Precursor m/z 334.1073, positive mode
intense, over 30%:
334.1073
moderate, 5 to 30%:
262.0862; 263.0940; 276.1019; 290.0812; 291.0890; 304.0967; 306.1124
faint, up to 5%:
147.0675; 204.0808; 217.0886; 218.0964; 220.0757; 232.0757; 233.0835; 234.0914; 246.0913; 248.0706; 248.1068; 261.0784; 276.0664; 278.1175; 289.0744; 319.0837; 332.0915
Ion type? [M]+. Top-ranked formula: C20H16NO4+. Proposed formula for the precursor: C20H16NO4+. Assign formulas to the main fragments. 306.1124 C19H16NO3+; 304.0967 C19H14NO3+; 291.0890 C18H13NO3+; 276.1019 C18H14NO2+; 263.0940 C17H13NO2+. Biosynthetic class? Alkaloids; Tyrosine alkaloids. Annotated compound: Corysamine. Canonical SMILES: Cc1c2[n+](cc3c4c(ccc13)OCO4)CCc1cc3c(cc1-2)OCO3. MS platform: Orbitrap ID-X, MSn scans merged into one pseudo-MS2. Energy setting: stepped or merged NCE 20/40/60.
